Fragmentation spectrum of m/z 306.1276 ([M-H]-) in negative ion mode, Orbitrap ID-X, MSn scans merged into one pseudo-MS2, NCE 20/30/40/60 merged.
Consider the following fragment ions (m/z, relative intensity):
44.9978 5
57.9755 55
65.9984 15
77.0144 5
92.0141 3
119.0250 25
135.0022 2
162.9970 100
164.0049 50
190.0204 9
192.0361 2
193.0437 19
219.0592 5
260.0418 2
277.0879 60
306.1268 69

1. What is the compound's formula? C15H21N3O2S
2. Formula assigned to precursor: C15H20N3O2S-
3. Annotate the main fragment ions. 277.0879 C13H15N3O2S-; 164.0049 C7H4N2OS-; 162.9970 C7H3N2OS-
4. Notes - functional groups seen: tertiary amine, thioether, benzene ring, morpholine, imidazole
5. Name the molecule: Fabomotizole
6. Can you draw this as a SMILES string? CCOc1ccc2nc(SCCN3CCOCC3)[nH]c2c1
